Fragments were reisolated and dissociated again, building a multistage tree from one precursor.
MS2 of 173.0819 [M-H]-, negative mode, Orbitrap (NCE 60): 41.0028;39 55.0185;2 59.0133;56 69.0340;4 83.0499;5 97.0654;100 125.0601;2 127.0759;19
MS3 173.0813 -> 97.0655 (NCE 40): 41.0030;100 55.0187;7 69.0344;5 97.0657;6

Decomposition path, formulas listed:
C8H13O4- -(C2H4O3)-> C6H9O-
{"formula": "C8H14O4", "name": "2-hydroxy-2-(oxan-4-yl)propanoic acid", "smiles": "CC(O)(C(=O)O)C1CCOCC1"}
